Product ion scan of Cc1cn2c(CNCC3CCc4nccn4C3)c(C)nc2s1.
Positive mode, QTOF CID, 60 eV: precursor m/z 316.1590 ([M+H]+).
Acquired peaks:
peak_list <- data.frame(moz = c(121.0763, 125.0157, 138.0375, 139.0327, 150.0255, 153.0480, 165.0485),
  height = c(9, 9, 7, 10, 4, 11, 100),
  ion = c("C7H9N2+", NA, NA, "C6H7N2S+", "C7H6N2S+", "C7H9N2S+", "C8H9N2S+"))
